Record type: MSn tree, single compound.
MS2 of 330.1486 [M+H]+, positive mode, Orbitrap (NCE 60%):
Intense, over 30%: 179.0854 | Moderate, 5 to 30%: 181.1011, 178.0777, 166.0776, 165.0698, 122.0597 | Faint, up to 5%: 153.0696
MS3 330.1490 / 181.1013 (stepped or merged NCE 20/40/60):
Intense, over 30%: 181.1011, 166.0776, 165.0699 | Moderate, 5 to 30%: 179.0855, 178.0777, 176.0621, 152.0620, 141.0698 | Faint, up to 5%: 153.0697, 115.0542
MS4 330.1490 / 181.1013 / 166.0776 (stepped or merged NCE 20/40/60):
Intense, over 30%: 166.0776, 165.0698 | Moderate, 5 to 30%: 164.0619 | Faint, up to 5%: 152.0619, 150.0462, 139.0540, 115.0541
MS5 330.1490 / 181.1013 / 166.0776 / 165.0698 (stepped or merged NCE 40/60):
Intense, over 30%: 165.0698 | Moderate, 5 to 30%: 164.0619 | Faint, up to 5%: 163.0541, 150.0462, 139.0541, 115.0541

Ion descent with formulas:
C22H20NO2+, minus C8H7NO2 gives C14H13+, minus CH3 gives C13H10+, minus H gives C13H9+
1. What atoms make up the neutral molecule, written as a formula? C22H19NO2
2. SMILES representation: O(C)c1ccc(NC(=O)C2(C)c3ccccc3-c3ccccc32)cc1
